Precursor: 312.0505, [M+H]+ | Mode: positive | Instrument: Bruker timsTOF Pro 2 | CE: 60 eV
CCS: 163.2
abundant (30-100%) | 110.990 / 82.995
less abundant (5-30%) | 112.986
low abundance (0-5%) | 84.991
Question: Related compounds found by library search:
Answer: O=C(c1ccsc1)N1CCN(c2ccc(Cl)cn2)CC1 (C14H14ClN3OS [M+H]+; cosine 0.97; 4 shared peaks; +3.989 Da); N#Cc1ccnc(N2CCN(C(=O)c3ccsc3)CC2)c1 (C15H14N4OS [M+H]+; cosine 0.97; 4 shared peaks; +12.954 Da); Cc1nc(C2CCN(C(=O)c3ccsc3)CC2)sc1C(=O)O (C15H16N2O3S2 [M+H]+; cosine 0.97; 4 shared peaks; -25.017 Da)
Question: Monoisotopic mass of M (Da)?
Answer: 311.0428
Question: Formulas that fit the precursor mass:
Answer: C14H11F2NO3S (+1.5 ppm), C8H12F2N5O2PS (+4.8 ppm), C8H14ClN5O4S (-7.3 ppm); 69 CHNOPSFCl formulas within 10 ppm
Question: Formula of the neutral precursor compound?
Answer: C14H11F2NO3S
Question: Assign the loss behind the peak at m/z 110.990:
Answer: C9H9F2NO2
Question: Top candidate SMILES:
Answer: c1cc(F)c(C(NC(=O)c2ccsc2)C(=O)OC)cc1F
